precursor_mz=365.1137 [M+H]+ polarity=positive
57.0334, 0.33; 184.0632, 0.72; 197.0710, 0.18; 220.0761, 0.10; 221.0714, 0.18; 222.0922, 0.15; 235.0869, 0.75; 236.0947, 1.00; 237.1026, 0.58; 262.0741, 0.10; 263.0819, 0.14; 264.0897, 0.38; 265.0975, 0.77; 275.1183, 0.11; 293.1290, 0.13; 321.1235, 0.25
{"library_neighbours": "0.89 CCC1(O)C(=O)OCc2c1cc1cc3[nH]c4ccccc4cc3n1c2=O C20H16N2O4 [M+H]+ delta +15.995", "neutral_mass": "364.1059", "formula": "C20H16N2O5", "smiles": "CCC1(O)C(=O)OCc2c1cc1n(c2=O)Cc2cc3c(O)cccc3nc2-1", "name": "10-Hydroxycamptothecin", "instrument": "Orbitrap ID-X", "collision_energy": "60% (normalized)"}
